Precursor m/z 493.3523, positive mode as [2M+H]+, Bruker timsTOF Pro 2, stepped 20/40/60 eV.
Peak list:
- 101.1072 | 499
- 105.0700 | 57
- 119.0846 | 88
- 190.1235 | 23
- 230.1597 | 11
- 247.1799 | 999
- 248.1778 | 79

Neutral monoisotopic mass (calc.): 246.1732. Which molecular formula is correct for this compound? C15H22N2O. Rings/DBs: 6. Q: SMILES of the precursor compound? Cc1cccc(CCC(=O)N2CCNC(C)C2)c1.
